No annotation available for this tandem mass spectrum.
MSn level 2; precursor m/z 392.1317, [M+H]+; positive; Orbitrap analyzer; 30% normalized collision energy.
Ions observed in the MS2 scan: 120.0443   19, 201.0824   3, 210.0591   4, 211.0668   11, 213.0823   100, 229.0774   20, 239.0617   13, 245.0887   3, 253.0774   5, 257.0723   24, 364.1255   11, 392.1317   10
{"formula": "C21H15F2N5O", "smiles": "Cc1c(F)cccc1NC(=O)c1nnn(-c2ccccc2F)c1-c1ccncc1", "name": "N-(3-fluoro-2-methylphenyl)-1-(2-fluorophenyl)-5-(pyridin-4-yl)-1H-1,2,3-triazole-4-carboxamide"}
